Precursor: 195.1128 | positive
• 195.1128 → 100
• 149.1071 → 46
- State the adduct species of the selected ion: [M+H]+
- Possible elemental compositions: C10H14N2O2 (0.0 ppm), C5H15ClN6 (+4.4 ppm)
- Give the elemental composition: C10H14N2O2
- Fragment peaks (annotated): 149.1071 C9H13N2+
- Structure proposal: CC1CCCn2c(CC(=O)O)cnc21
- Instrument: Orbitrap ID-X
- Collision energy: 20% (normalized)
